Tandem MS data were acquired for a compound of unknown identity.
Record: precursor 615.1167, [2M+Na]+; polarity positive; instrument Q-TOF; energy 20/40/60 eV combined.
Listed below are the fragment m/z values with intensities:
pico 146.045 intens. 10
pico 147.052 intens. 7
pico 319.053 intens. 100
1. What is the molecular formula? C13H13FN2O3S
2. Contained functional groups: methoxy, sulfonamide, benzene ring, pyridine, aryl fluoride
3. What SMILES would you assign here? COc1cccnc1NS(=O)(=O)Cc1cccc(F)c1
